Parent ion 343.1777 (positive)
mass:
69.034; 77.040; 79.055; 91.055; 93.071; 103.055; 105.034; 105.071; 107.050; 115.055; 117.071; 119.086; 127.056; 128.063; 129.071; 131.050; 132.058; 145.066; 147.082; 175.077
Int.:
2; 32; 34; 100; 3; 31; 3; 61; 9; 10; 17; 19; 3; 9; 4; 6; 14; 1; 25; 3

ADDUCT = [M+H]+
FORMULA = C18H22N4O3
SMILES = Cn1cnnc1C1CN(C(=O)c2cc(C3CC3)oc2C2CC2)CCO1
INSTRUMENT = Bruker timsTOF Pro 2
COLLISION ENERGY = 60 eV
CCS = 184.1
